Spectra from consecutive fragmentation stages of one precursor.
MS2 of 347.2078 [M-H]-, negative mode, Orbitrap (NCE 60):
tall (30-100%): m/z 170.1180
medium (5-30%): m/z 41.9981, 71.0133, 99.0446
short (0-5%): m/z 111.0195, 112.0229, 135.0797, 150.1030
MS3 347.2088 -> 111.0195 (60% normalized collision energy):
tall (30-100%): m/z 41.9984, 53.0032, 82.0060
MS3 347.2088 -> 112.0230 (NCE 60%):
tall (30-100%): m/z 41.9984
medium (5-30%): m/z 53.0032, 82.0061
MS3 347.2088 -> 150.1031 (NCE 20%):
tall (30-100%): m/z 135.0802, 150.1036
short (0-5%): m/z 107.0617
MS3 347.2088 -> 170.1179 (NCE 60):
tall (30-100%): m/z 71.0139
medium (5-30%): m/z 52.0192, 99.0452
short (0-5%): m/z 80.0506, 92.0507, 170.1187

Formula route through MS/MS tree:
C18H27N4O3- -(C10H15NO3)-> C8H12N3-
C18H27N4O3- -(C9H11N3O)-> C9H16NO2-
{"formula": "C18H28N4O3", "smiles": "Cc1ccc(NC(=O)NC(C)C2CC(C(=O)O)C2(C)C)c(N(C)C)n1"}
